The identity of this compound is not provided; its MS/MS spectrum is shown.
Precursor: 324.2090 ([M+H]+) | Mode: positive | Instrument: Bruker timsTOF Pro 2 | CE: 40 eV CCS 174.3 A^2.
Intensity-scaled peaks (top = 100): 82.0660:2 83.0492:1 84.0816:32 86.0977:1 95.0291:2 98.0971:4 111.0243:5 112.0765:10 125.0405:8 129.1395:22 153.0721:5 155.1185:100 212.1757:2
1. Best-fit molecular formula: C17H26FN3O2
2. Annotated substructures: tertiary amine, urea, benzene ring, pyrrolidine, aryl fluoride
3. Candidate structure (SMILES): CC(COc1ccc(F)cc1)NC(=O)N1CCC(CN(C)C)C1
